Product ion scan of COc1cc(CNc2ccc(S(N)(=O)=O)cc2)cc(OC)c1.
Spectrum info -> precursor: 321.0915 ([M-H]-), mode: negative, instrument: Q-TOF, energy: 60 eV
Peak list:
# intense [>30%]
93.035 [C6H5O-]	107.037	121.030 [C7H5O2-]	122.036 [C7H6O2-]	136.054 [C8H8O2-]	170.017	170.061	184.078	226.057
# moderate [5-30%]
172.072	184.052
# faint [<5%]
106.005
